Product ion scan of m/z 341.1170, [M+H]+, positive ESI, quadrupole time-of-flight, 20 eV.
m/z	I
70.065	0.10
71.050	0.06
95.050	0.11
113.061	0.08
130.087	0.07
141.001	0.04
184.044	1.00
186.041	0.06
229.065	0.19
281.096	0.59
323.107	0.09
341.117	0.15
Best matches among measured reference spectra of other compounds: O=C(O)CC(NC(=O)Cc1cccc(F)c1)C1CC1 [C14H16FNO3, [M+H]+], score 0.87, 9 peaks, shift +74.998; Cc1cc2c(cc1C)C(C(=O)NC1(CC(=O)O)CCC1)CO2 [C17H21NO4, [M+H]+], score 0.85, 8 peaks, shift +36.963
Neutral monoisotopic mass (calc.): 340.1093
Assigned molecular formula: C15H20N2O5S
Assigned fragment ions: 281.096 C13H17N2O3S+, 229.065 C9H13N2O3S+, 184.044 C8H10NO2S+
Connectivity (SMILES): CC(NS(=O)(=O)c1ccccc1)C(=O)NC(CC(=O)O)C1CC1
Name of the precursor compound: 3-(2-benzenesulfonamidopropanamido)-3-cyclopropylpropanoic acid
